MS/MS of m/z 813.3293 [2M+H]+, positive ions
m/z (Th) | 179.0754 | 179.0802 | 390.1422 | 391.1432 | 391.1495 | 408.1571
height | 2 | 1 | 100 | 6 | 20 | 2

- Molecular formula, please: C20H21F3N4O2
- Formula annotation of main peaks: 390.1422 C20H19F3N3O2+
- Compound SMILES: NC(=O)c1cnn2c1CC(CNC(=O)C1(c3cccc(C(F)(F)F)c3)CC1)CC2
- MS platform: Bruker timsTOF Pro 2
- Energy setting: 60 eV
- Collision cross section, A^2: 278.0
